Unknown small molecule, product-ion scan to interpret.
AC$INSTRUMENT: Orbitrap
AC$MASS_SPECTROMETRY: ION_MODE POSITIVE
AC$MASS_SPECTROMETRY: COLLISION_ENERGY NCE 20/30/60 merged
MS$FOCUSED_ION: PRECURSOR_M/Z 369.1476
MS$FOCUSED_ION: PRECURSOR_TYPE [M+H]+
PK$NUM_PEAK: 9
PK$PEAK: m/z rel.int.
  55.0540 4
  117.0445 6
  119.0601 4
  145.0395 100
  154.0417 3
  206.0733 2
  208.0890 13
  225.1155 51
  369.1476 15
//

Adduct [M+H]+ -> M = 369.1476 - 1.0073 = 368.1403 Da
Of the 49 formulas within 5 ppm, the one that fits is C20H21ClN4O (-0.2 ppm, RDBE 12).
The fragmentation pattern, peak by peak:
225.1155 C12H18ClN2+, loss of C8H4N2O
208.0890 C12H15ClN+, loss of C8H7N3O
145.0395 C8H5N2O+, loss of C12H17ClN2
119.0601 C7H7N2+, loss of C13H15ClN2O
117.0445 C7H5N2+, loss of C13H17ClN2O
55.0540 C4H7+, loss of C16H15ClN4O
What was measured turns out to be Cc1ccc(Cl)cc1N1CCC(CNC(=O)c2c[nH]c3ncccc23)C1, i.e. C20H21ClN4O.
